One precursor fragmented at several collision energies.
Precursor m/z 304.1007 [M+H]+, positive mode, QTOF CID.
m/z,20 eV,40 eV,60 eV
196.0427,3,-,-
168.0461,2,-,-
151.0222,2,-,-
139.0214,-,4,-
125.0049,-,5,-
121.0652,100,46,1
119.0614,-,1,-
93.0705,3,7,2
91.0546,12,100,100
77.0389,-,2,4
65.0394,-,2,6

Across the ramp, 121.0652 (C8H9O+) is the base peak at the low end and 91.0546 (C7H7+) at the high end.
Question: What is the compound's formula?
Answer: C16H17NO3S
Question: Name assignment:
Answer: 2-[(4-hydroxyphenyl)sulfanyl]-N-[(2-methoxyphenyl)methyl]acetamide
Question: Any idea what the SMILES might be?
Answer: COc1ccccc1CNC(=O)CSc1ccc(O)cc1
